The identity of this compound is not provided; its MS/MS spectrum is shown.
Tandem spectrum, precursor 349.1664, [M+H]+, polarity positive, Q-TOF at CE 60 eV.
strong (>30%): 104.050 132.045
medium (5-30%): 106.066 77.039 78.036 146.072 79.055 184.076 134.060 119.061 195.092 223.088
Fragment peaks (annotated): 146.072 C8H8N3+, 134.060 C8H8NO+, 132.045 C8H6NO+, 119.061 C7H7N2+, 106.066 C7H8N+, 104.050 C7H6N+, 79.055 C6H7+, 77.039 C6H5+. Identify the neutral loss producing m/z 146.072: C12H13NO2. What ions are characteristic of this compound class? 77.039 = phenyl. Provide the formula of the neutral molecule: C20H20N4O2. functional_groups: amide, aniline nitrogen, benzene ring. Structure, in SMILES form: CN(C(=O)c1cccc(NCc2noc(C3CC3)n2)c1)c1ccccc1.
